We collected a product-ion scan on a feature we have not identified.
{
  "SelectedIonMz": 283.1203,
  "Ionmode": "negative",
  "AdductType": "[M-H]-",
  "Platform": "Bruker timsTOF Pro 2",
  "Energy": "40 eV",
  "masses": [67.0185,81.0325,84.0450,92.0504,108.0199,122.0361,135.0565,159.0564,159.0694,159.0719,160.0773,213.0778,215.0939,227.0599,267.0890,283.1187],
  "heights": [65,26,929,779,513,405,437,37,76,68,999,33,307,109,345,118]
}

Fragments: 160.0773 C10H10NO-, 92.0504 C6H6N-, 84.0450 C4H6NO-
Formula: C15H16N4O2
Groups: amide, benzene ring, pyrazole
Smiles: Cn1ccc(NC(=O)c2cccc(NC(=O)C3CC3)c2)n1
